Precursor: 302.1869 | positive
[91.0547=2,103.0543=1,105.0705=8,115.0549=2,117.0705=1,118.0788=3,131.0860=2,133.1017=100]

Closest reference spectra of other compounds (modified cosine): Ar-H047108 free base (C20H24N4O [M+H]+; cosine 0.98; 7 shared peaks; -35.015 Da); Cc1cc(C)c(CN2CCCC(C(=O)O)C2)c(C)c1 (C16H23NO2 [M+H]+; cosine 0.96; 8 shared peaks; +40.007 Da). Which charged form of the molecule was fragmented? [M+H]+. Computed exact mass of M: 301.1790. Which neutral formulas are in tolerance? C12H26F3N3S (-1.1 ppm), C17H23N3O2 (+2.0 ppm), C15H28NO3P (-3.5 ppm), C12H24ClN7 (+4.8 ppm); 14 CHNOPSFCl formulas within 10 ppm. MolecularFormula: C17H23N3O2. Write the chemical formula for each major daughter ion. 133.1017 C10H13+, 118.0788 C9H10+, 105.0705 C8H9+. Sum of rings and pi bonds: 8. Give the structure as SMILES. Cc1cc(C)c(CN2CCN3C(=O)C(=O)NCC3C2)cc1C. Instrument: Bruker timsTOF Pro 2. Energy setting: 40 eV. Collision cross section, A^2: 179.2.
